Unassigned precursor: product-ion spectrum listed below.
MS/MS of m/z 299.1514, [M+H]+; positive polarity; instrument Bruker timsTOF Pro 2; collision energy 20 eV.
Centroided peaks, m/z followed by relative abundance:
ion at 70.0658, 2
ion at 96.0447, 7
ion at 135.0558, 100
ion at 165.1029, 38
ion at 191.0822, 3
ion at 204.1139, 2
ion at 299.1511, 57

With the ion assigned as [M+H]+, the free molecule has mass 299.1514 - 1.0073 = 298.1441.
Taking C16H18N4O2 from the 29 candidates at 10 ppm (+3.8 ppm error, RDBE 10).
Product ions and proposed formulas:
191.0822 C10H11N2O2+, loss of C6H8N2
165.1029 C9H13N2O+, loss of C7H6N2O
135.0558 C7H7N2O+, loss of C9H12N2O
96.0447 C5H6NO+, loss of C11H13N3O
Substructure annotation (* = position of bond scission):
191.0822 *C(=O)N1CCC(Oc2cccnc2)C1
165.1029 *N1CCC(Oc2cccnc2)C1
135.0558 *C(=O)Nc1cnccc1C
96.0447 *Oc1cccnc1
Solution: N-(4-methylpyridin-3-yl)-3-(pyridin-3-yloxy)pyrrolidine-1-carboxamide (C16H18N4O2), SMILES N1(C(=O)Nc2cnccc2C)CCC(Oc2cccnc2)C1.
